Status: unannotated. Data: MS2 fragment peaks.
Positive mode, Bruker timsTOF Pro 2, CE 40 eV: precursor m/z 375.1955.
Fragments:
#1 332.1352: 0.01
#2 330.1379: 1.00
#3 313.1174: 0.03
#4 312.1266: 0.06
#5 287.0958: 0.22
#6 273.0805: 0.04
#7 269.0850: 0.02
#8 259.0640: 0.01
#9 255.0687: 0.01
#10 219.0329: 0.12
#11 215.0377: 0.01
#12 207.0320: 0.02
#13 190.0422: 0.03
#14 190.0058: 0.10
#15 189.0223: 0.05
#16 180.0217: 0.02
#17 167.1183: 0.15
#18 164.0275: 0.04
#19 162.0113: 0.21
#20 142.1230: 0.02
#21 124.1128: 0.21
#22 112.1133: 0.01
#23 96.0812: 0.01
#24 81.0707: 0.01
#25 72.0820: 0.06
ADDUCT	[M+H]+
FRAGMENTS	330.1379 C18H21ClN3O+, 287.0958 C16H16ClN2O+, 167.1183 C9H15N2O+, 162.0113 C9H5ClN+, 124.1128 C8H14N+
FORMULA	C20H27ClN4O
RDBE	9
NAME	7-chloro-N-({1-[2-(dimethylamino)ethyl]piperidin-4-yl}methyl)quinoline-2-carboxamide
SMILES	CN(C)CCN1CCC(CNC(=O)c2ccc3ccc(Cl)cc3n2)CC1
